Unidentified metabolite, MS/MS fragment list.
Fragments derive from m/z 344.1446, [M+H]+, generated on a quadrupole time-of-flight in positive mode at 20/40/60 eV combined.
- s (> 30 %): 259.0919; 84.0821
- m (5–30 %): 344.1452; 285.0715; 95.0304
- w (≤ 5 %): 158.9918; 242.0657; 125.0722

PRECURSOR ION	C15H23FN3O3S+
FRAGMENTS	285.0715 C12H14FN2O3S+; 259.0919 C11H16FN2O2S+; 158.9918 C6H4FO2S+; 95.0304 C6H4F+; 84.0821 C5H10N+
FORMULA	C15H22FN3O3S
GROUPS	sulfonamide; urea; benzene ring; piperidine; aryl fluoride
SMILES	CC(C)NC(=O)N1CCCC(NS(=O)(=O)c2cccc(F)c2)C1
NAME	3-(3-fluorobenzenesulfonamido)-N-(propan-2-yl)piperidine-1-carboxamide
